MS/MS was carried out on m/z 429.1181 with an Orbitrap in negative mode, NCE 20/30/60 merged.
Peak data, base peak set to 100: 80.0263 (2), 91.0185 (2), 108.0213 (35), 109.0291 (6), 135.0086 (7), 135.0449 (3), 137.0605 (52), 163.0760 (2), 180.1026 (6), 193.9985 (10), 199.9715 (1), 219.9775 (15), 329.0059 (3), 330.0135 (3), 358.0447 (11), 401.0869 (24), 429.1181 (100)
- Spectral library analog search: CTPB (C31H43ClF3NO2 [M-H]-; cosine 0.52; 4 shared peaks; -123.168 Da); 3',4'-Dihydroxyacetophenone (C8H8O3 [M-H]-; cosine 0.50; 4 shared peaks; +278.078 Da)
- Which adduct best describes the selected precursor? [M-H]-
- Monoisotopic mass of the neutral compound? 430.1271
- Formula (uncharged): C20H22ClF3N2O3
- Any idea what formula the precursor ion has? C20H21ClF3N2O3-
- Product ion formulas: 401.0869 C18H17ClF3N2O3-; 219.9775 C8H2ClF3NO-; 193.9985 C7H4ClF3N-; 180.1026 C10H14NO2-; 137.0605 C8H9O2-
- Putative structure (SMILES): CCOc1cccc(OCCN(C)C)c1C(=O)Nc1ccc(Cl)c(C(F)(F)F)c1
